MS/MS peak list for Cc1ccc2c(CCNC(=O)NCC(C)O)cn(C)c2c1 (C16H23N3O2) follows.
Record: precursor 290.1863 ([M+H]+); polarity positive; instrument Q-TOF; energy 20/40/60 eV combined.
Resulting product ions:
mz[76.076]=7 <C3H10NO+> / mz[115.055]=3 <C9H7+> / mz[129.070]=3 <C10H9+> / mz[130.066]=3 <C9H8N+> / mz[142.066]=2 <C10H8N+> / mz[144.081]=3 <C10H10N+> / mz[156.081]=19 <C11H10N+> / mz[157.089]=45 <C11H11N+>
mz[172.113]=100 <C12H14N+> / mz[215.118]=19 <C13H15N2O+>
